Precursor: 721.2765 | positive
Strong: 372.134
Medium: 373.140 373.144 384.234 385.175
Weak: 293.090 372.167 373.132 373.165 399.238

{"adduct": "[2M+Na]+", "formula": "C20H19N3O3", "smiles": "O=C1CCc2cc(C(=O)Nc3cccc(C(=O)NC4CC4)c3)ccc2N1", "instrument": "Bruker timsTOF Pro 2", "collision_energy": "stepped 20/40/60 eV", "ccs": "277.0"}
